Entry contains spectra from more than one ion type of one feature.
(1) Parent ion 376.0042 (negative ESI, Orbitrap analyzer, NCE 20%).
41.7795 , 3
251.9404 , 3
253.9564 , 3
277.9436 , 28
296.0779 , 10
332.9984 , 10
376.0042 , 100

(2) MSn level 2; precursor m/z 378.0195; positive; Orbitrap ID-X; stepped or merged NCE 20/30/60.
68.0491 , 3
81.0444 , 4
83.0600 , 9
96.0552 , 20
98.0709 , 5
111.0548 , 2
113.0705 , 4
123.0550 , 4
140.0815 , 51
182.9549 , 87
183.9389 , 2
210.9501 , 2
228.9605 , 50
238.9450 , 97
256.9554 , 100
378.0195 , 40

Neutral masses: 377.0115 from 376.0042 as [M-H]-, 377.0122 from 378.0195 as [M+H]+.
1. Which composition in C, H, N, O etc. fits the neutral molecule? C14H12BrN5O3
2. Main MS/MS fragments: from the [M-H]- precursor, 332.9984 C13H10BrN4O2-; 296.0779 C14H10N5O3-
3. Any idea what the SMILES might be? O=C1CCC(c2noc(-c3cc(Br)cc4[nH]c(=O)[nH]c34)n2)CN1
